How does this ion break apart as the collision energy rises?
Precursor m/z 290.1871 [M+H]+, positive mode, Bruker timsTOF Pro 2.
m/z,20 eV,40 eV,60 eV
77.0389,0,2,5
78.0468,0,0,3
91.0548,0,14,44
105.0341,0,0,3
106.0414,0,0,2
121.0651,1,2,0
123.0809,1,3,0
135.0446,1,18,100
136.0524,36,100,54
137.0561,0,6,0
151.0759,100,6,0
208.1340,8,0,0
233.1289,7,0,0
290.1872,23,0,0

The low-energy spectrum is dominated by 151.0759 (C9H11O2+), the high-energy spectrum by 135.0446 (C8H7O2+).
Fragments	151.0759 C9H11O2+; 135.0446 C8H7O2+; 91.0548 C7H7+
Formula	C16H23N3O2
Smiles	COc1cccc(CNC(C)Cn2cc(C)cn2)c1OC
Name	[(2,3-dimethoxyphenyl)methyl][1-(4-methyl-1H-pyrazol-1-yl)propan-2-yl]amine
